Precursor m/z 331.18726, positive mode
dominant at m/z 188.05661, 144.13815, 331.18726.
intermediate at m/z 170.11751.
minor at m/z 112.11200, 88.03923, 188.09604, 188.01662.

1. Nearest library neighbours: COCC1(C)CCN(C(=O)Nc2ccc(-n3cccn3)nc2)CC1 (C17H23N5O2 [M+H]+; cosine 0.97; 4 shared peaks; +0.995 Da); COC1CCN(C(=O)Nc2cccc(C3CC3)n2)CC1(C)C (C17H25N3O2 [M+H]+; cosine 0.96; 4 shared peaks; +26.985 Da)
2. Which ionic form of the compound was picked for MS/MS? [M+H]+
3. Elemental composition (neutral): C16H22N6O2
4. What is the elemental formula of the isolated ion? C16H23N6O2+
5. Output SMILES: COCC1(C)CCN(C(=O)Nc2cnn(-c3ncccn3)c2)CC1
6. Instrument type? Orbitrap ID-X
7. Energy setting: NCE 20
